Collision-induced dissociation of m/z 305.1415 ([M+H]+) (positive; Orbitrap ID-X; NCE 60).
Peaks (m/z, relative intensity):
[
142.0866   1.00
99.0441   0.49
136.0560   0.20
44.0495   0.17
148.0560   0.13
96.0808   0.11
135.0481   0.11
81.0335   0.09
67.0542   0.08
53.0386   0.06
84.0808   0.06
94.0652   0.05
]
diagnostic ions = 84.0808 = tetrahydropyridinium (piperidine type)
formula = C15H17FN4O2
groups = carboxylic acid, tertiary amine, benzene ring, piperidine, aryl fluoride
smiles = O=C(O)C1CCN(Cc2cnnn2-c2ccccc2F)CC1
